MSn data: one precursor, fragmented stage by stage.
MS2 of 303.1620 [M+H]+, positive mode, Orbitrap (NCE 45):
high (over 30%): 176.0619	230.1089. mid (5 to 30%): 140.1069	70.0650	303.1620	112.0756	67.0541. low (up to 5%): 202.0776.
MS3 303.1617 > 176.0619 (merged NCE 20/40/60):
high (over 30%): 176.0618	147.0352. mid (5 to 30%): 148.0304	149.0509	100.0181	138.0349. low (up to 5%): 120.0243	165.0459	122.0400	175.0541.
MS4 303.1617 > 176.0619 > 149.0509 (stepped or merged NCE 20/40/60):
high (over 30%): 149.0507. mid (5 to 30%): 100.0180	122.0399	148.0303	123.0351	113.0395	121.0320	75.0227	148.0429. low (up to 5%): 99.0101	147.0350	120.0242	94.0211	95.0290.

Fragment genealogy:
C16H20FN4O+ -(C7H13NO)-> C9H7FN3+ -(CHN)-> C8H6FN2+
Formula: C16H19FN4O
In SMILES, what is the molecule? CC(=O)N(C)C1CCN(c2ncnc3cc(F)ccc23)CC1
